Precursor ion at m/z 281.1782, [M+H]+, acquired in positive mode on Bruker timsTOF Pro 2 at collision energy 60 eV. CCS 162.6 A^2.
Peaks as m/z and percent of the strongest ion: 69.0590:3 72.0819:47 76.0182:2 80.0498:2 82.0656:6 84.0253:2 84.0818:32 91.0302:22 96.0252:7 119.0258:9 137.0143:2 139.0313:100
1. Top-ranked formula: C14H21FN4O
2. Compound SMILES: CCN(C)CC1CCN(C(=O)Nc2ccncc2F)C1
